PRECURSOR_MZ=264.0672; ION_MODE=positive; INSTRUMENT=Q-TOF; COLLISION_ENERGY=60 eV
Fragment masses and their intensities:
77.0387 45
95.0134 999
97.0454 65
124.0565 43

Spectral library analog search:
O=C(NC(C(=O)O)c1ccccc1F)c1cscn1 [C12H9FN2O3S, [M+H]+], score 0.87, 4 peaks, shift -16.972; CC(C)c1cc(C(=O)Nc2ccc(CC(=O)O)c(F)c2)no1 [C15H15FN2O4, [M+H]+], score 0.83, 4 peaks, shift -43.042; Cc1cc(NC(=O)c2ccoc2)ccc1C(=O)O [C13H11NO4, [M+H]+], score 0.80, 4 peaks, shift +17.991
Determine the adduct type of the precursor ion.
[M+H]+
Monoisotopic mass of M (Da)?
263.0594
Which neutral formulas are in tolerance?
C13H10FNO4 (+2.0 ppm), C8H14ClN5OS (-3.2 ppm), C11H15F2NS2 (-5.6 ppm); 28 CHNOPSFCl formulas within 10 ppm
Candidate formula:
C13H10FNO4
Informative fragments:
77.0387 = phenyl
Give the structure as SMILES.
O=C(NC(C(=O)O)c1ccccc1F)c1ccoc1
What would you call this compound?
2-(2-fluorophenyl)-2-[(furan-3-yl)formamido]acetic acid
